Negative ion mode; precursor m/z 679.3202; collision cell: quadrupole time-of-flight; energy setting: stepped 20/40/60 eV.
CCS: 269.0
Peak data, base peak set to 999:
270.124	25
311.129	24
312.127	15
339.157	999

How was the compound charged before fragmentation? [2M-H]-
Deduce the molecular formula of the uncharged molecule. C17H20N6O2
Major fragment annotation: 339.157 C17H19N6O2-
Notes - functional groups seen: amide, benzene ring, piperidine, imidazole
Connectivity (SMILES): CCn1c(=O)[nH]c2cc(C(=O)N3CCC(n4cncn4)CC3)ccc21
